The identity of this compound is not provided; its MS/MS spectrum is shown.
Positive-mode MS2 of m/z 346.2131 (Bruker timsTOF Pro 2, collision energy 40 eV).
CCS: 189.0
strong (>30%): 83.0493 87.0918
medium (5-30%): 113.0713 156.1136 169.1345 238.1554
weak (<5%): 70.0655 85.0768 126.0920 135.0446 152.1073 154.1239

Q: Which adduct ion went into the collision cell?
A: [M+H]+
Q: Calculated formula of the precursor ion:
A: C19H28N3O3+
Q: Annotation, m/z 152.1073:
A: C9H14NO+
Q: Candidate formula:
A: C19H27N3O3
Q: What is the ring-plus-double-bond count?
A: 8
Q: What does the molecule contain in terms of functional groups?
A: amide; urea; benzene ring; piperazine
Q: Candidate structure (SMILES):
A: Cc1ccc(OCCNC(=O)N2CCN(C(=O)C3CC3C)CC2)cc1
